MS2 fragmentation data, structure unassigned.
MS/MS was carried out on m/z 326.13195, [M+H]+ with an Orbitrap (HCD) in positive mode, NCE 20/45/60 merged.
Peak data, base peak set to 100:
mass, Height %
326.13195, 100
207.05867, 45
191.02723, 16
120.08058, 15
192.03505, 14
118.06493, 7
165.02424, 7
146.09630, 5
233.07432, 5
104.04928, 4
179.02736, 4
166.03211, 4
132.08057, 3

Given [M+H]+, one obtains M = 326.13195 - 1.0073 = 325.1247 Da.
22 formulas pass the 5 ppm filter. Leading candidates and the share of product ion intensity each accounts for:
C10H15N9O4 -0.1 ppm, 100%
C17H21ClFNO2 +0.6 ppm, 92%
C8H17F2N9OS +0.6 ppm, 97%
C18H19N3OS -0.6 ppm, 100%
C15H20FN3O2S -4.2 ppm, 100%
No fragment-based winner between C18H19N3OS and C10H15N9O4; C18H19N3OS is assigned (-0.6 ppm, RDBE 11).
Key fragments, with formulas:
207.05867 C10H11N2OS+, loss of C8H9N
192.03505 C9H8N2OS+, loss of C9H12N
191.02723 C9H7N2OS+, loss of C9H13N
165.02424 C8H7NOS+, loss of C10H13N2
146.09630 C10H12N+, loss of C8H8N2OS
120.08058 C8H10N+, loss of C10H10N2OS
118.06493 C8H8N+, loss of C10H12N2OS
Taken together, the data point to COc1cccc2sc(N3CCN(c4ccccc4)CC3)nc12 (C18H19N3OS).
